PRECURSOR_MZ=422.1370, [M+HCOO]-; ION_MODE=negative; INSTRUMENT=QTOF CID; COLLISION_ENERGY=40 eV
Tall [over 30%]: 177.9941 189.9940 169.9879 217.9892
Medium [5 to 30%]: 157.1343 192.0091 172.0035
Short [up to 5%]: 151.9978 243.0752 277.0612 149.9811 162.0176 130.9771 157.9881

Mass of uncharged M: 377.1385
Composition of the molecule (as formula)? C16H22F3N3O2S
Formula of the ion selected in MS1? C17H23F3N3O4S-
What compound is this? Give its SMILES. CCN(CC(=O)NC(C)(C)C)C(=O)CSc1ccc(C(F)(F)F)cn1
